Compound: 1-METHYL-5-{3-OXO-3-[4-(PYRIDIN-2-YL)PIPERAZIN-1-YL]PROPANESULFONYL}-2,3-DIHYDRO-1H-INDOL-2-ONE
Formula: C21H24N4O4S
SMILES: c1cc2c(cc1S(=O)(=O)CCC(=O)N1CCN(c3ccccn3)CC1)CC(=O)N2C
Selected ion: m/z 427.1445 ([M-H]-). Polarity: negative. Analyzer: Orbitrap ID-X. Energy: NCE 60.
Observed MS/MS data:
big peaks (30-100%): 146.0603, 145.0525 | mid-size peaks (5-30%): 132.0447, 131.0369, 162.0551, 148.0396, 210.0220 | small peaks (0-5%): 209.0142, 161.0474, 147.0318, 162.1028
